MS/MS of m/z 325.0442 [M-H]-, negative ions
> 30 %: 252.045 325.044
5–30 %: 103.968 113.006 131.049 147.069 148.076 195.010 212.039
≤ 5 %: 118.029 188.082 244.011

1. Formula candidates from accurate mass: C18H12FO3P (+2.0 ppm), C12H14N4O3S2 (+2.3 ppm), C17H8F2N2O3 (+3.6 ppm), C10H11N6O5P (-4.2 ppm); 106 CHNOPSFCl formulas within 10 ppm
2. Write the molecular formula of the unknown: C12H14N4O3S2
3. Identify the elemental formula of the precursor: C12H13N4O3S2-
4. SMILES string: CCC(=O)Nc1ccc(S(=O)(=O)Nc2nnc(C)s2)cc1
5. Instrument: Bruker timsTOF Pro 2
6. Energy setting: 20/40/60 eV combined
7. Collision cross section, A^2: 176.4
